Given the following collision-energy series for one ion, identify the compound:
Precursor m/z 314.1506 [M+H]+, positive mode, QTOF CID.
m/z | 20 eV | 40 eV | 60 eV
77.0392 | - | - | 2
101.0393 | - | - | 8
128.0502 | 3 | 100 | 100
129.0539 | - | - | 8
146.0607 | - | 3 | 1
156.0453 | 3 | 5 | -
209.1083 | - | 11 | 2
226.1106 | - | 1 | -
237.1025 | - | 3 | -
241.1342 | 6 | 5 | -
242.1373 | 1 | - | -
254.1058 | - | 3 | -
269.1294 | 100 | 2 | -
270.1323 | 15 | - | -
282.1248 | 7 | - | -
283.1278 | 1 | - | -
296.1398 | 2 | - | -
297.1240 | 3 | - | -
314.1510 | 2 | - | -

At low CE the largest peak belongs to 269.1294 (C16H17N2O2+); by high CE, 128.0502 (C9H6N+) is largest.
Major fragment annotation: 269.1294 C16H17N2O2+; 209.1083 C14H13N2+; 128.0502 C9H6N+
Empirical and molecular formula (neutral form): C17H19N3O3
2D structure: COCC1(C(N)=O)CCCN1C(=O)c1ccc2ccccc2n1
